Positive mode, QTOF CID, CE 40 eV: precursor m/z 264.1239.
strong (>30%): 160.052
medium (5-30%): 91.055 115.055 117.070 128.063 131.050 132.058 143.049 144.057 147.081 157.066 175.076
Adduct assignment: [M+H]+. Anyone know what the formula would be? C14H17NO4. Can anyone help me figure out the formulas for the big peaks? 160.052 C10H8O2+, 147.081 C10H11O+, 132.058 C9H8O+, 131.050 C9H7O+, 91.055 C7H7+. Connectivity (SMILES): COc1ccccc1C1CC1C(=O)NC(C)C(=O)O. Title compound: (2R)-2-{[2-(2-methoxyphenyl)cyclopropyl]formamido}propanoic acid.
